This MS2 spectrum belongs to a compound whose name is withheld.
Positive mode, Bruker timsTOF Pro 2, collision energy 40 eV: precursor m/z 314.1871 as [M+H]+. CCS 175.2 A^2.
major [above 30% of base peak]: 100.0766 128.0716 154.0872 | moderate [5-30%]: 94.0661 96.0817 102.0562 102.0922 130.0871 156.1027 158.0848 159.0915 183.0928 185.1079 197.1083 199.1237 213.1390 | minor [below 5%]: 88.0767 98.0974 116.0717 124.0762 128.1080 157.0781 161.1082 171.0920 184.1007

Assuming [M+H]+, what neutral mass results? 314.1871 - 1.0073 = 313.1798 Da.
10 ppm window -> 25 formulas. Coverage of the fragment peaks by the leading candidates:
C15H24FN3O3 -1.1 ppm, 80%
C18H23N3O2 +2.5 ppm, 100%
C16H28NO3P -2.7 ppm, 83%
Assigned: C18H23N3O2; ppm error +2.5; rings + double bonds 9.
Main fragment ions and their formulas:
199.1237 C13H15N2+, loss of C5H9NO2
185.1079 C12H13N2+, loss of C6H11NO2
158.0848 C10H10N2+, loss of C8H14NO2
154.0872 C8H12NO2+, loss of C10H12N2
130.0871 C6H12NO2+, loss of C12H12N2
128.0716 C6H10NO2+, loss of C12H14N2
100.0766 C5H10NO+, loss of C13H14N2O
96.0817 C6H10N+, loss of C12H14N2O2
94.0661 C6H8N+, loss of C12H16N2O2
Product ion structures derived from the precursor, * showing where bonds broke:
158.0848 *Nc1ccc(C)c2ncccc12
154.0872 *C1CCN(CC(=O)OC)CC1
96.0817 *CN1CCC(*)CC1
94.0661 *CN1CCC(*)CC1
Solution: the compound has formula C18H23N3O2 and SMILES COC(=O)CN1CCC(Nc2ccc(C)c3ncccc23)CC1.
